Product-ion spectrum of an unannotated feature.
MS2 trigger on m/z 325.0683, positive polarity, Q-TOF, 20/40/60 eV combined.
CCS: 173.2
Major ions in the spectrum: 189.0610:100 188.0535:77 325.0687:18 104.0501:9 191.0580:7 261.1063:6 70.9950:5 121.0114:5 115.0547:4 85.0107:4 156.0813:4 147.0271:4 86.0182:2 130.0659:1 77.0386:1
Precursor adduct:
[M+H]+
Which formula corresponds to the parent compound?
C14H16N2O3S2
Report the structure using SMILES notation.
Cc1nc(-c2ccccc2)sc1CS(=O)(=O)C(C)C(N)=O
